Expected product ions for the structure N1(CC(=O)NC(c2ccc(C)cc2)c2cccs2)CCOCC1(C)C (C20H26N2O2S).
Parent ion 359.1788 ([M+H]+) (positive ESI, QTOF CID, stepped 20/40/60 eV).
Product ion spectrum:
LARGE (> 30 %) | 187.058 [C12H11S+]
MEDIUM (5–30 %) | 143.086, 171.027 [C11H7S+], 172.035 [C11H8S+], 189.055
SMALL (≤ 5 %) | 128.062, 153.071, 154.078, 359.179 [C20H27N2O2S+]
CCS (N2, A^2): 192.9
